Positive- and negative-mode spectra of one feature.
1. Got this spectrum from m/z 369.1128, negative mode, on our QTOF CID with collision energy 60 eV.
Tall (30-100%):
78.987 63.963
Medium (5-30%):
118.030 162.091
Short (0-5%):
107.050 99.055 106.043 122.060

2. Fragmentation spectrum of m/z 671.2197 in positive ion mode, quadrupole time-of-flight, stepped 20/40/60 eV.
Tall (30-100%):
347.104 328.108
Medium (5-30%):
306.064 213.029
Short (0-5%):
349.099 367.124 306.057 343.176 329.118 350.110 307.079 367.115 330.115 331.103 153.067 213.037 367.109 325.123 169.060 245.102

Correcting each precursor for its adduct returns 324.1146 from 369.1128 as [M+HCOO]-; 324.1152 from 671.2197 as [2M+Na]+.
{"formula": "C15H20N2O4S", "fragments": "from the [2M+Na]+ precursor, 347.104 C15H20N2NaO4S+", "smiles": "C=CCOc1ccccc1CNC(=O)NC1CCS(=O)(=O)C1"}
